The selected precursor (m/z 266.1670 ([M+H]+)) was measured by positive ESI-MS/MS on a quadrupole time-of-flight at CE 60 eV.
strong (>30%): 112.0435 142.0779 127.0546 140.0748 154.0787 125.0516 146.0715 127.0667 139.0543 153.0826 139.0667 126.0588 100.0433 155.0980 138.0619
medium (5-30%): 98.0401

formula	C14H20FN3O
fragments	154.0787 C7H9FN3+, 146.0715 C8H8N3+, 142.0779 C6H9FN3+, 125.0516 C6H6FN2+, 112.0435 C5H5FN2+
rdbe	6
smiles	CCc1ncnc(N(CC2CCOC2)C2CC2)c1F
